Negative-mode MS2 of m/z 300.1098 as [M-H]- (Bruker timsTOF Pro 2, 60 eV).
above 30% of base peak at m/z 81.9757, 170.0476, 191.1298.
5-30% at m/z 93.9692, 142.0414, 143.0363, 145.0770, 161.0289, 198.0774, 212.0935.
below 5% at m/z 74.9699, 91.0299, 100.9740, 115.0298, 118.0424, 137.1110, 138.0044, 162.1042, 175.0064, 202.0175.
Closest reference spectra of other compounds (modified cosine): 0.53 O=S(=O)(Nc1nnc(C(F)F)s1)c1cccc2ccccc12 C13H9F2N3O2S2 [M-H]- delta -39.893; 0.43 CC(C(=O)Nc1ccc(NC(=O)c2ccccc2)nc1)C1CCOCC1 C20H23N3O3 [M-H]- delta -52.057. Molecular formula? C12H17F2N5S. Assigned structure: Cn1cc(CNc2nnc(C(F)F)s2)c(C(C)(C)C)n1.
